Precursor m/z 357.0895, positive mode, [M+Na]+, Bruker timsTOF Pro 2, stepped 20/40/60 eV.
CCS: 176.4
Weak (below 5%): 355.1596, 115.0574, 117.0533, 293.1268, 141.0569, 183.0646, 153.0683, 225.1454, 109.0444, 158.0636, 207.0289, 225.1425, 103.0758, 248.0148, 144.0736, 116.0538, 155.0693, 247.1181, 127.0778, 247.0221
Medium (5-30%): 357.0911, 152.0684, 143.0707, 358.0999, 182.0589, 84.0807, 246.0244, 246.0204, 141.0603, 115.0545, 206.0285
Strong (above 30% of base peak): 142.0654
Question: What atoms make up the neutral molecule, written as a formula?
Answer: C16H18N2O4S
Question: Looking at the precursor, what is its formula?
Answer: C16H18N2NaO4S+
Question: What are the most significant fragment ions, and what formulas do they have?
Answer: 152.0684 C6H11NNaO2+, 142.0654 C10H8N+, 84.0807 C5H10N+
Question: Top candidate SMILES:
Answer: CC1(C(=O)O)CCCN1S(=O)(=O)Cc1cccc2cccnc12
